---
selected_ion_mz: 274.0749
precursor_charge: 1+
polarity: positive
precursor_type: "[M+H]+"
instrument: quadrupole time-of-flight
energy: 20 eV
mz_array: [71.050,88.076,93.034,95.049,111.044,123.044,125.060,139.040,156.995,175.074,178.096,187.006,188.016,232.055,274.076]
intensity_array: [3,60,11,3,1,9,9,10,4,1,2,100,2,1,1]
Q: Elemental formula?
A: C11H15NO5S
Q: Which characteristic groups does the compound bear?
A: phenol; methoxy; sulfonamide; benzene ring
Q: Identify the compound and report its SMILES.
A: COc1cccc(O)c1S(=O)(=O)NC1CCOC1
Q: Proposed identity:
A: 2-hydroxy-6-methoxy-N-(oxolan-3-yl)benzene-1-sulfonamide
